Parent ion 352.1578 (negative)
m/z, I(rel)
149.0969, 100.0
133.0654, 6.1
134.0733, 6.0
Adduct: [M-H]-
Candidate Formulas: C16H29F2NOS2 (-2.2 ppm), C18H27NO4S (-2.8 ppm), C11H27N7O2S2 (-4.8 ppm), C19H23N5S (-6.6 ppm), C14H26F2N3O3P (-8.2 ppm); 44 CHNOPSFCl formulas within 10 ppm
Formula: C18H27NO4S
Fragments: 149.0969 C10H13O-; 134.0733 C9H10O-; 133.0654 C9H9O-
Name: N-[2-(3-tert-butylphenoxy)ethyl]-1,1-dioxo-1lambda6-thiane-4-carboxamide
Smiles: c1ccc(C(C)(C)C)cc1OCCNC(=O)C1CCS(=O)(=O)CC1
Instrument: Bruker timsTOF Pro 2
Collision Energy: 40 eV
Ccs: 188.6
